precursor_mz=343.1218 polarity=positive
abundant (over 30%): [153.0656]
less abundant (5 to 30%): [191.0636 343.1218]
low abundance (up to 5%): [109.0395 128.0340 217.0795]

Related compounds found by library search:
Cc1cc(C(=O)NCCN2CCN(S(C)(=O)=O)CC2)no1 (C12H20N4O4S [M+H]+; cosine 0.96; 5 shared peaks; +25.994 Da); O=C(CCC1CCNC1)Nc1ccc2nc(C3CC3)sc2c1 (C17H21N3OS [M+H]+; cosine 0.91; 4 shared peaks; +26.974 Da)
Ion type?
[M+H]+
Monoisotopic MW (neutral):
342.1150
Deduce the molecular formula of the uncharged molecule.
C17H18N4O2S
Please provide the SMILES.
Cc1cc(C(=O)NCCn2nc(-c3cccs3)cc2C2CC2)no1
Which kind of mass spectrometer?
Orbitrap ID-X
Energy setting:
NCE 30%
